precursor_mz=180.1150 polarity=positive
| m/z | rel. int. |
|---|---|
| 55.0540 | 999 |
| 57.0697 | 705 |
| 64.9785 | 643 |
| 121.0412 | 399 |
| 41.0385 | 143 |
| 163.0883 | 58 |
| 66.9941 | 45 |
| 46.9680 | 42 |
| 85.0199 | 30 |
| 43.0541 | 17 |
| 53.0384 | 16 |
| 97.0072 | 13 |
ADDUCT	[M+H]+
FORMULA	C7H18NO2P
FRAGMENTS	163.0883 C7H16O2P+; 121.0412 C4H10O2P+; 66.9941 H4O2P+; 64.9785 H2O2P+; 57.0697 C4H9+; 55.0540 C4H7+; 46.9680 OP+; 41.0385 C3H5+
DIAGNOSTIC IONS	57.0697 = butyl cation
GROUPS	primary amine
SMILES	C(CCN)P(=O)(O)CCCC
INSTRUMENT	Orbitrap ID-X
COLLISION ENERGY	NCE 60%
